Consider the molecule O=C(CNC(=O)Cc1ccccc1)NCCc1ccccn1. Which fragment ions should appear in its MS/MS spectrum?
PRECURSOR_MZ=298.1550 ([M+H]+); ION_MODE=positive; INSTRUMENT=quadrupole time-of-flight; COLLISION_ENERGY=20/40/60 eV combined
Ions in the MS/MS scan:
78.034 (6)
91.055 (30)
94.066 (9)
106.066 (100)
120.081 (3)
123.092 (40)
133.076 (5)
148.076 (2)
175.087 (6)
176.071 (3)
180.114 (24)
280.144 (4)
298.155 (34)
